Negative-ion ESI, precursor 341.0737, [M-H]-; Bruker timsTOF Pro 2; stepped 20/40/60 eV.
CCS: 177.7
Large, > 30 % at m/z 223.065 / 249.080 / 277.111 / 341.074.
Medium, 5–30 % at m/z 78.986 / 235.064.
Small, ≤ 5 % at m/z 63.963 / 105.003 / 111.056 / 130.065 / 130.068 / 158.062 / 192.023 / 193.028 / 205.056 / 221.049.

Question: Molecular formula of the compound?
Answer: C15H19ClN2O3S
Question: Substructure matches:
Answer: amide; tertiary amine; benzene ring; aryl chloride
Question: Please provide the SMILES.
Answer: O=C(CN1CCS(=O)(=O)CC1)NC1(c2cccc(Cl)c2)CC1
